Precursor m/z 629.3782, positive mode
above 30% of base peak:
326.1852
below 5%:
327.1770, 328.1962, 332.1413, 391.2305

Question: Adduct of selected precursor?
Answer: [2M+Na]+
Question: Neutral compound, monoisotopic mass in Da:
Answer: 303.1947
Question: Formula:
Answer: C17H25N3O2
Question: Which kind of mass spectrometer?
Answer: Bruker timsTOF Pro 2
Question: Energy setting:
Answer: 40 eV
Question: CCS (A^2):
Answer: 247.2
